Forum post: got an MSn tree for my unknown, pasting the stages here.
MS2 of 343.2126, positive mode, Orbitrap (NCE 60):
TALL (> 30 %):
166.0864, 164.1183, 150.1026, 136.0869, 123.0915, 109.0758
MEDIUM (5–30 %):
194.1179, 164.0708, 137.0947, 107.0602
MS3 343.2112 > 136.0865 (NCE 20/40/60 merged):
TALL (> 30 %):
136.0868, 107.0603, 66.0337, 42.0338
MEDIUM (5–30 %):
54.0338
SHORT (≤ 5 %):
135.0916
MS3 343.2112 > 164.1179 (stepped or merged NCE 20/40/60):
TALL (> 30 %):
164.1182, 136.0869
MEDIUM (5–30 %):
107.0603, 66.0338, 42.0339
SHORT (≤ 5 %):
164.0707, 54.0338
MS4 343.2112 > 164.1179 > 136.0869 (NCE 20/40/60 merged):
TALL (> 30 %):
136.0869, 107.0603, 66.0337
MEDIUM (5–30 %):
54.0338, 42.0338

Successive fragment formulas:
C19H27N4O2+ -(C12H17NO2)-> C7H10N3+
C19H27N4O2+ -(C10H13NO2)-> C9H14N3+ -(C2H4)-> C7H10N3+
What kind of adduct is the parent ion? [M+H]+
Elemental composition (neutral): C19H26N4O2
Which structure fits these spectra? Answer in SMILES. COc1cc(OC)cc(N2CCCN(c3cc(C)nc(C)n3)CC2)c1
